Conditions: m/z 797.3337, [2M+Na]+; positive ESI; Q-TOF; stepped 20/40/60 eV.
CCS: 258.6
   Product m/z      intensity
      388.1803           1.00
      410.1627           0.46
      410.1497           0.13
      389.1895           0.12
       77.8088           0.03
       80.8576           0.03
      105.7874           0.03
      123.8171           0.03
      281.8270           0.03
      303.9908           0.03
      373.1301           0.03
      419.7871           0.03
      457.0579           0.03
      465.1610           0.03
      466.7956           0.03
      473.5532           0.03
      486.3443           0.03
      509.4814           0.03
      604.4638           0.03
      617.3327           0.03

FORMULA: C19H22FN5O3
RDBE: 11
GROUPS: amide; methoxy; benzene ring; pyrazole; aryl fluoride
SMILES: CCc1c(C(=O)N(C)Cc2nc(CCOC)no2)cnn1-c1ccc(F)cc1
